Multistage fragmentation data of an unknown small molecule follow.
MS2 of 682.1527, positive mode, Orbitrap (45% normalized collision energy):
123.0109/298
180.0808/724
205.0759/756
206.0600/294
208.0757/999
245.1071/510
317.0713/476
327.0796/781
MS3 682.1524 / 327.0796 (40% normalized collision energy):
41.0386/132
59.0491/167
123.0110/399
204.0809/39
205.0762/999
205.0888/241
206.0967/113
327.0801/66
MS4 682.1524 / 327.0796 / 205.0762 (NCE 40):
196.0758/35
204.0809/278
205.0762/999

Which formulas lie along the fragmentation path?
C32H32N3O10S2+, minus C15H17NO7S gives C17H15N2O3S+
adduct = [M]+
formula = C32H32N3O10S2+
smiles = Cc1ccc(S(=O)(=O)N(CCCC(=O)ON2C(=O)CCC2=O)C(=O)c2c3ccccc3[n+](CCCS(=O)(=O)O)c3ccccc23)cc1
